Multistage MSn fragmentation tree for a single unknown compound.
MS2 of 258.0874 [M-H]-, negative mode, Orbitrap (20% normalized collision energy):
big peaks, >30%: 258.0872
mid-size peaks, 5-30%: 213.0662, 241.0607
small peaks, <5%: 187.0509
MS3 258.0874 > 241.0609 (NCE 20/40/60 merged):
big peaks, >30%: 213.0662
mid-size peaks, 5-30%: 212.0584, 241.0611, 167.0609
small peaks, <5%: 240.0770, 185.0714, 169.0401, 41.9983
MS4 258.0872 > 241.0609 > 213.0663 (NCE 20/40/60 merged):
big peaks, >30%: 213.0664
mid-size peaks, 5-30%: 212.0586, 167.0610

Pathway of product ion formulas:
C13H12N3O3- -(H3N)-> C13H9N2O3- -(CO)-> C12H9N2O2-
- what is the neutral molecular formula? C13H13N3O3
- Common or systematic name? Lenalidomide
- Enter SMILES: O=C1NC(=O)CCC1N1Cc2c(N)cccc2C1=O
